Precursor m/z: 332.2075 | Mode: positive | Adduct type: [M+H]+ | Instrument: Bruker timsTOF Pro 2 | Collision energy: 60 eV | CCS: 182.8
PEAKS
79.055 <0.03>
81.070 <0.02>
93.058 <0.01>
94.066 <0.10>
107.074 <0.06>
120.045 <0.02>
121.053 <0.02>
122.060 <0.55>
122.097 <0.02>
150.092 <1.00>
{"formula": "C17H25N5O2", "smiles": "CCn1c(C)cc(C(=O)N(C)CC2OCCC2c2ncn[nH]2)c1C", "name": "1-ethyl-N,2,5-trimethyl-N-{[(2S,3S)-3-(1H-1,2,4-triazol-5-yl)oxolan-2-yl]methyl}-1H-pyrrole-3-carboxamide"}
